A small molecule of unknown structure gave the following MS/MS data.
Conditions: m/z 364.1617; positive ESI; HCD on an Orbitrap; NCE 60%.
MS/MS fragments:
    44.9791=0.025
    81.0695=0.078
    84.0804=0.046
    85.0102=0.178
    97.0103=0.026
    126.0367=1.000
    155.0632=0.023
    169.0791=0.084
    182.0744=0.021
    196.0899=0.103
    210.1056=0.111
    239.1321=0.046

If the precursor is [M+H]+, then M = 364.1617 - 1.0073 = 363.1544 Da.
Even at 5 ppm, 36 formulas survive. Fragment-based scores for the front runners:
C16H27ClFN3OS -0.9 ppm, 100%
C14H23F2N5O2S +1.0 ppm, 100%
C17H25N5S2 -2.0 ppm, 100%
C19H26ClN3S +2.3 ppm, 97%
C17H22FN5OS +4.2 ppm, 100%
Candidate C17H25N5S2 preferred (-2.0 ppm, RDBE 8); candidates such as C14H23F2N5O2S achieve the same coverage only with more heteroatom kinds.
Product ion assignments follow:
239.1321 C11H19N4S+, loss of C6H7NS
210.1056 C10H16N3S+, loss of C7H10N2S
196.0899 C9H14N3S+, loss of C8H12N2S
169.0791 C8H13N2S+, loss of C9H13N3S
126.0367 C6H8NS+, loss of C11H18N4S
84.0804 C5H10N+, loss of C12H16N4S2
With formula C17H25N5S2, the structure that explains the spectrum is CSc1nc(C)c(C)c(N2CCN(Cc3sc(C)nc3C)CC2)n1.
